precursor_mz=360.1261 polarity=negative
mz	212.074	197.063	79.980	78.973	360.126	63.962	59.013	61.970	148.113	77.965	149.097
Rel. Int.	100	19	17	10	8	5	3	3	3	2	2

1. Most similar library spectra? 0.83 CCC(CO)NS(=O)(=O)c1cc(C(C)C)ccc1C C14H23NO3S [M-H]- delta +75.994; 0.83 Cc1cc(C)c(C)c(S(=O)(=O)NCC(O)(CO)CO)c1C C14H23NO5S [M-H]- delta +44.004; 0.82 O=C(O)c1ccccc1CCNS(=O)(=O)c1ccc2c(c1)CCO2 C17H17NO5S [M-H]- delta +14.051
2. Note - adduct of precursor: [M-H]-
3. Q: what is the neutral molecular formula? C19H23NO4S
4. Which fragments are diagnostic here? 59.013 = acetate or sugar cross-ring ion
5. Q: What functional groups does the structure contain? carboxylic acid, sulfonamide, benzene ring
6. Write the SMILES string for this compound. CCc1ccc(CC)c(S(=O)(=O)NC(CC(=O)O)c2ccccc2)c1
7. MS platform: Orbitrap ID-X
8. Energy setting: stepped or merged NCE 20/30/60
